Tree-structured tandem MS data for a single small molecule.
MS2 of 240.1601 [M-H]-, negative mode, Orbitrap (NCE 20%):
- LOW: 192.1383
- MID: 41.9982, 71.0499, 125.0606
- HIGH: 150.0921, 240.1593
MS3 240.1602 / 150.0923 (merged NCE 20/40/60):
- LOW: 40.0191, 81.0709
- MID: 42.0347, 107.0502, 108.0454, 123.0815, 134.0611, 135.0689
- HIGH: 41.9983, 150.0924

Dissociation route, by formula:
C13H22NO3-, minus C4H10O2 gives C9H12NO-
Formula: C13H23NO3
Class: Lipids and lipid-like molecules > Fatty Acyls > Fatty amides
Smiles: O=C(NC(CO)C(C)(O)CC)C(C)=CC=CC
